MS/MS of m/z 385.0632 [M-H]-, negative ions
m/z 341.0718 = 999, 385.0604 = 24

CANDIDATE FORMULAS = C16H19ClN2O5S (+0.4 ppm), C19H12F2N2O5 (-2.5 ppm), C20H16F2N2S2 (-4.7 ppm), C11H17Cl2FN6O4 (+8.4 ppm); 201 CHNOPSFCl formulas within 10 ppm
FORMULA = C16H19ClN2O5S
FRAGMENTS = 341.0718 C15H18ClN2O3S-
SMILES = CN1CCC2(CCN(S(=O)(=O)c3ccc(C(=O)O)c(Cl)c3)CC2)C1=O
NAME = 2-chloro-4-({2-methyl-1-oxo-2,8-diazaspiro[4.5]decan-8-yl}sulfonyl)benzoic acid
INSTRUMENT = Bruker timsTOF Pro 2
COLLISION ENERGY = 20 eV
CCS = 190.5
